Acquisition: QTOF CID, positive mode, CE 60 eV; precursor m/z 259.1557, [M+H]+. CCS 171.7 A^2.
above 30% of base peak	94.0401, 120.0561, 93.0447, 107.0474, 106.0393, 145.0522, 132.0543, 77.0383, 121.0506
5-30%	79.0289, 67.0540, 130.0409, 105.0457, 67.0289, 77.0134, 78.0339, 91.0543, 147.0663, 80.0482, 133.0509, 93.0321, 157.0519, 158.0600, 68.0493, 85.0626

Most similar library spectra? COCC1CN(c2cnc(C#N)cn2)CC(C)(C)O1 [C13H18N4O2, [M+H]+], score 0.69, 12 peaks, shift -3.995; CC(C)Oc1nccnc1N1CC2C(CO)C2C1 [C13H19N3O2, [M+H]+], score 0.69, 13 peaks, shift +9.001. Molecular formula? C14H18N4O. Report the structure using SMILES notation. N#Cc1cnc(NC2CCOC3(CCCC3)C2)cn1. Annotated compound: 5-({6-oxaspiro[4.5]decan-9-yl}amino)pyrazine-2-carbonitrile.
